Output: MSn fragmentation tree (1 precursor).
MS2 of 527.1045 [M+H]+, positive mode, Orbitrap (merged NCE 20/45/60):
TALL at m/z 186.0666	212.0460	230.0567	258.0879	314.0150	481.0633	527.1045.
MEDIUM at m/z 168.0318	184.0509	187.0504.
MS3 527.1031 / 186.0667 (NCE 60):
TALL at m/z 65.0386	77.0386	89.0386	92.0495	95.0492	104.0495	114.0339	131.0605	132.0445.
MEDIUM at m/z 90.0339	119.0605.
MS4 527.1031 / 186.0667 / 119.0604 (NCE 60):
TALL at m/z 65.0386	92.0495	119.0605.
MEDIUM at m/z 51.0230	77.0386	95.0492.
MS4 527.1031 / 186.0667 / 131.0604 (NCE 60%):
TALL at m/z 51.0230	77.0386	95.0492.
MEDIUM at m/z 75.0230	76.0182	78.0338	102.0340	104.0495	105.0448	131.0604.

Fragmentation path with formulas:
C24H18ClF2N6O4+, minus C14H10ClF2N3O3 gives C10H8N3O+, minus C2HNO gives C8H7N2+
FORMULA: C24H17ClF2N6O4
SMILES: CCOC(=O)c1cnn(-c2ccccc2)c1NC(=O)c1cc2nc(-c3ccco3)cc(C(F)(F)Cl)n2n1
NAME: Mycro3
